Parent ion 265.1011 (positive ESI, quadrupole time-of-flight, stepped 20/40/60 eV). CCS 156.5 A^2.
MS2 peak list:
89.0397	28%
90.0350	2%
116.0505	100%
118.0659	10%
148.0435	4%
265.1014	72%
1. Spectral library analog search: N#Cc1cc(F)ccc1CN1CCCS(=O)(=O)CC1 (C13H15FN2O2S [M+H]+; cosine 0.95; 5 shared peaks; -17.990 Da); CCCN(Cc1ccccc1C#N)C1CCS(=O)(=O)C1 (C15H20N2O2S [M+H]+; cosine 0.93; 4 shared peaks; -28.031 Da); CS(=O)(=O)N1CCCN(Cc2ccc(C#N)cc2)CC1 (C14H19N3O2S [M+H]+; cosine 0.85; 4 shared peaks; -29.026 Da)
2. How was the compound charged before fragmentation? [M+H]+
3. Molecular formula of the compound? C13H16N2O2S
4. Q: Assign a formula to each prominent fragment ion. 148.0435 C5H10NO2S+, 118.0659 C8H8N+, 116.0505 C8H6N+, 89.0397 C7H5+
5. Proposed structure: N#Cc1ccccc1CN1CCCS(=O)(=O)CC1
